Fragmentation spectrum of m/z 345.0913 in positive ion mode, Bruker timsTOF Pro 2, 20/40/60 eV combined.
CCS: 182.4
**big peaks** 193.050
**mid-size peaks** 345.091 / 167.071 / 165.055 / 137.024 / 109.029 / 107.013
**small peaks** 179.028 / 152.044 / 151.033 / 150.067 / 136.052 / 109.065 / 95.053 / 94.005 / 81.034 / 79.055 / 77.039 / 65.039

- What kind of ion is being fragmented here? [M+H]+
- Calculate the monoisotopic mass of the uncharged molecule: 344.0831
- Molecular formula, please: C17H16N2O4S
- Substructure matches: amide; methoxy; nitrile; benzene ring; thiophene
- SMILES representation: COc1cc(C(=O)Nc2sc(C)c(C)c2C#N)cc2c1OCCO2
